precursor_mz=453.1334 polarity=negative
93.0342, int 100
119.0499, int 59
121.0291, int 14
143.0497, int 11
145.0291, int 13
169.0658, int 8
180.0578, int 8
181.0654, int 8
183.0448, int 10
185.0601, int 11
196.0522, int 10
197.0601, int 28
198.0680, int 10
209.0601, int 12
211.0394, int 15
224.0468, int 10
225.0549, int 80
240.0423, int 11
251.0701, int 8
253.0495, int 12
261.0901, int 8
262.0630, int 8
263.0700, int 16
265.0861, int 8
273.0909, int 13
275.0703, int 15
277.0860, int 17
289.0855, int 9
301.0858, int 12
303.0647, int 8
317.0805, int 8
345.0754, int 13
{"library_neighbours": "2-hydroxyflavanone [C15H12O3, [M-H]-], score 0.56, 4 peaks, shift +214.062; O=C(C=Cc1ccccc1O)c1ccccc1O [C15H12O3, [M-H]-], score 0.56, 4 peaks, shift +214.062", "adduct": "[M-H]-", "formula": "C28H22O6", "class": "Phenylpropanoids and polyketides > 2-arylbenzofuran flavonoids", "np_class": "Shikimates and Phenylpropanoids / Stilbenoids", "smiles": "Oc1ccc(C=Cc2cc(O)cc3c2C(c2cc(O)cc(O)c2)C(c2ccc(O)cc2)O3)cc1", "name": "Epsilon-viniferin", "reported_from": "Vitis vinifera, Gnetum parvifolium, Vitis heyneana, among others", "instrument": "Orbitrap ID-X", "collision_energy": "NCE 60%"}
